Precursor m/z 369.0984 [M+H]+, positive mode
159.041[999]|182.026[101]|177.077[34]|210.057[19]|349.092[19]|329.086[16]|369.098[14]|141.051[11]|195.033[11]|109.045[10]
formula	C16H15F3N4OS
fragments	177.077 C8H9N4O+, 159.041 C8H6F3+
rdbe	10
smiles	c1ccc(C(F)(F)F)cc1CSc1n[nH]c2nc(=O)cc(CCC)n12
instrument	Orbitrap ID-X
collision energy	NCE 45%
